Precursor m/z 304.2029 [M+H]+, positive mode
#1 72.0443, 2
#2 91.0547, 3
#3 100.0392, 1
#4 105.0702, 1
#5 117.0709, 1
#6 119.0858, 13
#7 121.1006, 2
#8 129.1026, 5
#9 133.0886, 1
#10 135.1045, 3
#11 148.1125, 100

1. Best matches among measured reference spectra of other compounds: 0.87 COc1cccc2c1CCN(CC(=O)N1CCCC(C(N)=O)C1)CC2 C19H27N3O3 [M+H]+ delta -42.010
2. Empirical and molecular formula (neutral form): C17H25N3O2
3. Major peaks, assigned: 148.1125 C10H14N+; 129.1026 C6H13N2O+; 119.0858 C9H11+
4. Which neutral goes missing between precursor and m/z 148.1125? C7H12N2O2
5. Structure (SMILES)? c1(C)cc(C)cc(C)c1NCC(=O)N(C)CC(=O)NC1CC1
6. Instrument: Bruker timsTOF Pro 2
7. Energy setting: 40 eV
8. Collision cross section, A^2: 174.2
